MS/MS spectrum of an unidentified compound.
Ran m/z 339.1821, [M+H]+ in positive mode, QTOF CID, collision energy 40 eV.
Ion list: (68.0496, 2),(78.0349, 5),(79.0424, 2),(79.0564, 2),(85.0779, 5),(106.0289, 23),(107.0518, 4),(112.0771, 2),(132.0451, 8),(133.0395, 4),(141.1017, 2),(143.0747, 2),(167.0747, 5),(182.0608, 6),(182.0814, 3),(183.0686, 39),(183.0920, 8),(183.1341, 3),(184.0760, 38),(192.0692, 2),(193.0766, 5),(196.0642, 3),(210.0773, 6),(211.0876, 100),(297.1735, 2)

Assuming [M+H]+, subtracting the adduct gives 339.1821 - 1.0073 = 338.1748 Da for the neutral.
The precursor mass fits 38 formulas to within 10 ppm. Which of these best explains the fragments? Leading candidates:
C19H22N4O2 +1.6 ppm, 95%
C12H19FN10O +6.2 ppm, 92%
C15H18N10 +9.6 ppm, 94%
Candidates C19H22N4O2 and C15H18N10 share identical fragment coverage; final call C19H22N4O2 (+1.6 ppm, RDBE 11).
Fragment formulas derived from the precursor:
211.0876 C13H11N2O+, loss of C6H12N2O
184.0760 C12H10NO+, loss of C7H13N3O
183.0920 C12H11N2+, loss of C7H12N2O2
132.0451 C8H6NO+, loss of C11H17N3O
106.0289 C6H4NO+, loss of C13H19N3O
Assign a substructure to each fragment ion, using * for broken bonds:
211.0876 *Cc1cccc(NC(=O)c2ccncc2)c1
132.0451 *Cc1cccc(NC(*)=O)c1
106.0289 *C(=O)c1ccncc1
Identity: N-{3-[(4-acetylpiperazin-1-yl)methyl]phenyl}pyridine-4-carboxamide, C19H22N4O2, structure O=C(C)N1CCN(Cc2cccc(NC(=O)c3ccncc3)c2)CC1.
